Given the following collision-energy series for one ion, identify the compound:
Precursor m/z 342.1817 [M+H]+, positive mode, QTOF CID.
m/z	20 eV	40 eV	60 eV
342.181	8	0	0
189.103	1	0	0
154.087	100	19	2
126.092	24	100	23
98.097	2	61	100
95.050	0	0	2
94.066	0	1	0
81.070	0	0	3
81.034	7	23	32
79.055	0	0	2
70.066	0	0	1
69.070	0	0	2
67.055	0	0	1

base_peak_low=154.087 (C8H12NO2+); base_peak_high=98.097 (C6H12N+)
FRAGMENTS: 154.087 C8H12NO2+; 126.092 C7H12NO+; 98.097 C6H12N+; 81.034 C5H5O+
FORMULA: C19H23N3O3
SMILES: O=C1CCCCCN1CC(=O)N(Cc1cccnc1)Cc1ccco1
